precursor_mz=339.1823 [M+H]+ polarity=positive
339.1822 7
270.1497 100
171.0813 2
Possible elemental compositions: C19H22N4O2 (+2.2 ppm), C14H23ClN8 (+4.7 ppm), C18H26O6 (+6.2 ppm), C12H27FN6S2 (+8.2 ppm), C24H22N2 (-9.7 ppm); 38 CHNOPSFCl formulas within 10 ppm. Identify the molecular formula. C19H22N4O2. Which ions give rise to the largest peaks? 270.1497 C17H20NO2+. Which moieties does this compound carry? amide, methoxy, benzene ring. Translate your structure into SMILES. COc1ccc2cccc(CC(=O)NC(C)CCn3cncn3)c2c1. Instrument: Bruker timsTOF Pro 2. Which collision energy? 20 eV. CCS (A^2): 172.8.
